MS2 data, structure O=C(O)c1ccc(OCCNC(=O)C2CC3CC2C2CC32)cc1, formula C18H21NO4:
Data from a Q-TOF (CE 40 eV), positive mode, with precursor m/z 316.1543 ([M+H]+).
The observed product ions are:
77.0386 14 C6H5+
79.0543 100 C6H7+
91.0547 8 C7H7+
93.0701 4 C7H9+
98.0604 14 C5H8NO+
107.0860 54 C8H11+
121.0290 11 C7H5O2+
135.0808 7 C9H11O+
178.1231 29 C11H16NO+
182.0808 4 C9H12NO3+
190.0504 4 C10H8NO3+
CCS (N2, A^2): 181.0
